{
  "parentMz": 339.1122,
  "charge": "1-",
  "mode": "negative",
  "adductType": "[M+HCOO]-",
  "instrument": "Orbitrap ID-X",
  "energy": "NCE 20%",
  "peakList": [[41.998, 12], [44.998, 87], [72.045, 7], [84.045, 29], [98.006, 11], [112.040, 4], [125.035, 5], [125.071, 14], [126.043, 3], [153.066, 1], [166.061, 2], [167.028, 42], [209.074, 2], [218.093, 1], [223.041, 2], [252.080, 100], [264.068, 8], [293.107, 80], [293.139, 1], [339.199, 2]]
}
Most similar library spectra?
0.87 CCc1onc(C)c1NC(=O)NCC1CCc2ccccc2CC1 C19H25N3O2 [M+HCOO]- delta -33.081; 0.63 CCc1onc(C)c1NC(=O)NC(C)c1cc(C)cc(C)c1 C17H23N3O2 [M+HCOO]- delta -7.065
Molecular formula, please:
C13H18N4O2S
Give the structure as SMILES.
CCc1onc(C)c1NC(=O)NC(C)c1ncc(C)s1
